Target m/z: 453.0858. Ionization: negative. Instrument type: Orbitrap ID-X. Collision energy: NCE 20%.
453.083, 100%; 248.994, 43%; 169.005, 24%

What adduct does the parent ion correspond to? [M-H]-. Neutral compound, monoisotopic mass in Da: 454.0932. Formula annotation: C23H19ClN2O6. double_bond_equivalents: 15. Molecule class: Organic acids and derivatives > Carboxylic acids and derivatives. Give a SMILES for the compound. Cc1c(CC(=O)NC(Cc2c[nH]c3ccccc23)C(=O)O)c(=O)oc2cc(O)c(Cl)cc12.
